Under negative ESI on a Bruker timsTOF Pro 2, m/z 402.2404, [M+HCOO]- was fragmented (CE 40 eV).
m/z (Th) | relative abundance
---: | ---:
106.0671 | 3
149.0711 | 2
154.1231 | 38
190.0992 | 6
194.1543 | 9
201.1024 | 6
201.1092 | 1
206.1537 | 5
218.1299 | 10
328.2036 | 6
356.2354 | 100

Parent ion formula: C22H32N3O4-. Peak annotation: 356.2354 C21H30N3O2-, 218.1299 C12H16N3O-, 194.1543 C12H20NO-, 190.0992 C10H12N3O-, 154.1231 C9H16NO-. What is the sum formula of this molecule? C21H31N3O2. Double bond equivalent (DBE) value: 8. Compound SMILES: CCc1cncc(C(=O)N2CCC(NC(=O)CC3CCCC(C)C3)C2)c1. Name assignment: N-[(3S)-1-(5-ethylpyridine-3-carbonyl)pyrrolidin-3-yl]-2-(3-methylcyclohexyl)acetamide.
